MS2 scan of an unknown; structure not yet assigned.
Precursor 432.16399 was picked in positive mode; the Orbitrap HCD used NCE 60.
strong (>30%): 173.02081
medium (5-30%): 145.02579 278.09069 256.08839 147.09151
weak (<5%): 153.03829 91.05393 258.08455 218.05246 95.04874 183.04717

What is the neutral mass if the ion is [M+H]+? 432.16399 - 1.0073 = 431.1567 Da.
formula_candidates=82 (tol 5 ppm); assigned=C21H20F3N5O2; error=-0.5 ppm; rdbe=13
Interpreting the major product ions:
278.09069 C14H11F3N3+, loss of C7H10N2O2
256.08839 C14H11FN3O+, loss of C7H10F2N2O
173.02081 C8H4F3O+, loss of C13H17N5O
145.02579 C7H4F3+, loss of C14H17N5O2
Compound: CC(C)c1cc(=O)nc(-n2nc(C3CC3)cc2NC(=O)c2ccccc2C(F)(F)F)[nH]1; Formula: C21H20F3N5O2
